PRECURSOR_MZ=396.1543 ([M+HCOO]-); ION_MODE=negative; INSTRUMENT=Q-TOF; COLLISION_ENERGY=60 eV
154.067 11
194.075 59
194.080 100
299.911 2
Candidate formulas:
C18H20F3N3O (+0.7 ppm), C13H26F4NO3P (-7.3 ppm), C11H25F3N3O4P (+7.5 ppm); 52 CHNOPSFCl formulas within 10 ppm
What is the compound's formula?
C18H20F3N3O
Identify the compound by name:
N-{[4-(1H-imidazol-4-yl)phenyl]methyl}-4-(trifluoromethyl)cyclohexane-1-carboxamide
Identify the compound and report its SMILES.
O=C(NCc1ccc(-c2c[nH]cn2)cc1)C1CCC(C(F)(F)F)CC1
